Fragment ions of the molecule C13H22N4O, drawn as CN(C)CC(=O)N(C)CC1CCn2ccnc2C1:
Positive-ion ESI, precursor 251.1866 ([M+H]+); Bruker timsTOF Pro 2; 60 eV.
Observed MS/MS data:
68.0384  6 | 70.0642  3 | 78.0340  6 | 81.0445  23 | 82.0520  10 | 95.0603  4 | 106.0536  11 | 107.0602  15 | 119.0594  15 | 120.0698  16 | 121.0765  100 | 133.0767  7 | 135.0926  21 | 147.0907  4 | 148.0865  4
CCS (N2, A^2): 154.7
